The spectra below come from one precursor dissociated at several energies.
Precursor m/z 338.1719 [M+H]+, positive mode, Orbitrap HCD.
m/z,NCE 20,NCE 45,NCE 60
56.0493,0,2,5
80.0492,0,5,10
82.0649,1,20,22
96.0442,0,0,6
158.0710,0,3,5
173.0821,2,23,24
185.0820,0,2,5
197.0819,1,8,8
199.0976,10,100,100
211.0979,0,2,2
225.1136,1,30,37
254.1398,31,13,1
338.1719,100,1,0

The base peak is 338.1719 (C17H20N7O+) when the collision energy is low and 199.0976 (C11H11N4+) when it is high.
- Annotate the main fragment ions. 254.1398 C14H16N5+; 225.1136 C13H13N4+; 199.0976 C11H11N4+; 173.0821 C9H9N4+; 82.0649 C5H8N+; 80.0492 C5H6N+
- Top-ranked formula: C17H19N7O
- Structure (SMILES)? C(c1nc(C)no1)N1CCN(c2ccc(-c3ccccn3)nn2)CC1
